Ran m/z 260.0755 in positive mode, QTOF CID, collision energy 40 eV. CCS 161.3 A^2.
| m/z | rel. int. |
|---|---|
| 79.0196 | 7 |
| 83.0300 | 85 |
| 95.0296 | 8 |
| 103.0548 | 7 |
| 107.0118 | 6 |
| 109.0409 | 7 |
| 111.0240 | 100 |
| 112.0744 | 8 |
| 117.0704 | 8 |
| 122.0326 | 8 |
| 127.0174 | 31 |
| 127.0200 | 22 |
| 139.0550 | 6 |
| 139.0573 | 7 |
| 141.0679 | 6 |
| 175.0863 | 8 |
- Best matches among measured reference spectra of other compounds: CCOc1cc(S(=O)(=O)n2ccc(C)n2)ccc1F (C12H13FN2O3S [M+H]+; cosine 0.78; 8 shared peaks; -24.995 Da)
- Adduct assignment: [M+H-H2O]+
- Formulas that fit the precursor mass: C11H16FNO4S (+1.4 ppm), C12H9F2N5O (+4.6 ppm), C11H11N5O4 (-8.4 ppm); 29 CHNOPSFCl formulas within 10 ppm
- Which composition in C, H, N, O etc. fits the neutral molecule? C11H16FNO4S
- Write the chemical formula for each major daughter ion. 139.0550 C8H8FO+; 111.0240 C6H4FO+; 103.0548 C8H7+; 95.0296 C6H4F+; 83.0300 C5H4F+
- How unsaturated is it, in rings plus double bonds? 4
- Connectivity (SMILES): S(=O)(=O)(NCC(C)O)c1ccc(F)c(OCC)c1
